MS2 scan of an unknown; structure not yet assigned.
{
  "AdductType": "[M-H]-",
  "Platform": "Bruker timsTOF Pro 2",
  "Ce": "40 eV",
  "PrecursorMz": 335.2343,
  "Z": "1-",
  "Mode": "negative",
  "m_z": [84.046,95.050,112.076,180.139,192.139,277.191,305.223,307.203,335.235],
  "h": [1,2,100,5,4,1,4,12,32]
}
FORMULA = C19H32N2O3
SMILES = CC1(C(=O)NCC2(CNC(=O)C3(C)CCC3)CCOCC2)CCC1
